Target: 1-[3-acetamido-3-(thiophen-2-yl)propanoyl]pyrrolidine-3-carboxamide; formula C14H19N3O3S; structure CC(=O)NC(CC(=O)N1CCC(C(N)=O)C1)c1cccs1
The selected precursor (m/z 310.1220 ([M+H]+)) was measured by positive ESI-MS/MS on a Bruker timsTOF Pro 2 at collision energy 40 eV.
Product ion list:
-----
m/z=96.0451; height=3; label=C5H6NO+
m/z=98.0602; height=25; label=C5H8NO+
m/z=109.0109; height=22; label=C6H5S+
m/z=112.0219; height=6; label=C5H6NS+
m/z=115.0867; height=11; label=C5H11N2O+
m/z=124.0398; height=15; label=C6H6NO2+
m/z=137.0063; height=100; label=C7H5OS+
m/z=141.0669; height=6; label=C6H9N2O2+
-----
Ion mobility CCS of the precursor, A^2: 255.2
